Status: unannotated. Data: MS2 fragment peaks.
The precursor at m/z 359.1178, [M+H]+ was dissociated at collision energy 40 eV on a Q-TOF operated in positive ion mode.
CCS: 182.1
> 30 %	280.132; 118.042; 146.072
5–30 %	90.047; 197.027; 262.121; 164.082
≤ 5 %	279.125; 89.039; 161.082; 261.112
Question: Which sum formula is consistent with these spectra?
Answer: C17H18N4O3S
Question: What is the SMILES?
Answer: Cc1[nH]c2ncnc(NC(=O)c3cccc(CS(C)(=O)=O)c3)c2c1C
Question: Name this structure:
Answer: N-{5,6-dimethyl-7H-pyrrolo[2,3-d]pyrimidin-4-yl}-3-(methanesulfonylmethyl)benzamide
